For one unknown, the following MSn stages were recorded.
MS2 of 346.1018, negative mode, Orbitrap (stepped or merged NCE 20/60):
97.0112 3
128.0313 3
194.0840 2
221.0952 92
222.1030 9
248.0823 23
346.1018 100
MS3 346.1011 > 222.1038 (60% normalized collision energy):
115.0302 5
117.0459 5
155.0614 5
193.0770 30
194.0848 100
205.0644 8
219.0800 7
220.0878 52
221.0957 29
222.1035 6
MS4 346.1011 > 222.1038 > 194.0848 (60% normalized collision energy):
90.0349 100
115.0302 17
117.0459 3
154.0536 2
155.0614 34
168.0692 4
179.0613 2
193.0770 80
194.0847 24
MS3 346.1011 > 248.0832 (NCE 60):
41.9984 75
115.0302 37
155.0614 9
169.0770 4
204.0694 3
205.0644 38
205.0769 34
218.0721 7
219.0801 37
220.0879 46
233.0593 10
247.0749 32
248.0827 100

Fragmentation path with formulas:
C20H16N3OS- -(C6H4OS)-> C14H12N3- -(CH2N)-> C13H10N2-
C20H16N3OS- -(C5H6S)-> C15H10N3O-
Q: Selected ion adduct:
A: [M-H]-
Q: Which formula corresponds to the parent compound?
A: C20H17N3OS
Q: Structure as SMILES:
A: c1cc(-c2nc3ccc(C)cc3[nH]2)ccc1NC(=O)Cc1cccs1
